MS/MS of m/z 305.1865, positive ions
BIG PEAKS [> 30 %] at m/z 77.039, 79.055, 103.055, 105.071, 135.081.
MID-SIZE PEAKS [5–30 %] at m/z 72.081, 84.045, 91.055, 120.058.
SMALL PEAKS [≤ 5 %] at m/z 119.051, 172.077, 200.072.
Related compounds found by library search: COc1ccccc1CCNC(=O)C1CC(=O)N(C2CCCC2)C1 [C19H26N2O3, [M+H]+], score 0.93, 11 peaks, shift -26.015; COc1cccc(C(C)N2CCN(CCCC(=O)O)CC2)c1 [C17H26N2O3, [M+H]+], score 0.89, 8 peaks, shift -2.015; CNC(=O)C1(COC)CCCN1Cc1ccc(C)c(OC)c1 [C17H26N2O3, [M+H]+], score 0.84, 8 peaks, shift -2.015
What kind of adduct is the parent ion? [M+H]+
Provide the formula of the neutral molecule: C17H24N2O3
Class-specific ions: 91.055 = benzyl/tropylium, 77.039 = phenyl
From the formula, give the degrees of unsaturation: 7
Proposed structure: COc1ccccc1CCNC(=O)C1CC(=O)N(C(C)C)C1
Which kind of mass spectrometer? Bruker timsTOF Pro 2
CE: 60 eV
Collision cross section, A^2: 168.0
